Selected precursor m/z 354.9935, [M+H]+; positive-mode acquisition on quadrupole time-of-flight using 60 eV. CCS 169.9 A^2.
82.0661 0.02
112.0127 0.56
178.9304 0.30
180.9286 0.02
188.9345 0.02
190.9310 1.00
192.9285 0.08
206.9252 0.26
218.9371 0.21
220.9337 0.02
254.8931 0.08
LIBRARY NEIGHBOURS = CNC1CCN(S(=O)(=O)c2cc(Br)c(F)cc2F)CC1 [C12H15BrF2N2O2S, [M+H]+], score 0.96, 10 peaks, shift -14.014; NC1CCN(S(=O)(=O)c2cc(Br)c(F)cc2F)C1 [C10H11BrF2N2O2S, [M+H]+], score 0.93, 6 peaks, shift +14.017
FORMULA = C11H13BrF2N2O2S
FRAGMENTS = 254.8931 C6H2BrF2O2S+, 190.9310 C6H2BrF2+, 112.0127 C6H2F2+
SMILES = NC1CCN(S(=O)(=O)c2cc(Br)c(F)cc2F)CC1
